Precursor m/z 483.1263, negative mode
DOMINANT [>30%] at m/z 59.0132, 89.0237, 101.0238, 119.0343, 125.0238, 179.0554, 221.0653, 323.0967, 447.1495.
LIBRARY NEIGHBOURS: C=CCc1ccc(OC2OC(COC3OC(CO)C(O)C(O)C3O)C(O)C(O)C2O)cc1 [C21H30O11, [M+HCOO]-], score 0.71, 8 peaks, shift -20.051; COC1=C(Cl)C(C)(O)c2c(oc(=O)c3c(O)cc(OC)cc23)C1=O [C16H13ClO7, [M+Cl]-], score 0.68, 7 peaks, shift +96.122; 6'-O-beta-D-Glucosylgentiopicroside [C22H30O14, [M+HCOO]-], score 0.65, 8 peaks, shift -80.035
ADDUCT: [M+Cl]-
FORMULA: C19H28O12
PRECURSOR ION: C19H28ClO12-
DIAGNOSTIC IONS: 59.0132 = acetate or sugar cross-ring ion
CLASS: Organooxygen compounds
NAME: Orcinol gentiobioside
SMILES: Cc1cc(O)cc(OC2OC(COC3OC(CO)C(O)C(O)C3O)C(O)C(O)C2O)c1
REPORTED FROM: Curculigo orchioides, Curculigo breviscapa
INSTRUMENT: Orbitrap ID-X
COLLISION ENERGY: 30% (normalized)
